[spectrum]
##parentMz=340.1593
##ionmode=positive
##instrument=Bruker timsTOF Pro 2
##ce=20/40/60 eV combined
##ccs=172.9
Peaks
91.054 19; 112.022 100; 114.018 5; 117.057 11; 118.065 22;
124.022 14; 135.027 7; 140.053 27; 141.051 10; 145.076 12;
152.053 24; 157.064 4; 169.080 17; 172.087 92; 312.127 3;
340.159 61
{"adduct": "[M+H]+", "formula": "C18H21N5S", "rdbe": "11", "smiles": "CC(NCc1cnc(C2CCC2)s1)c1ccc(-n2cncn2)cc1"}
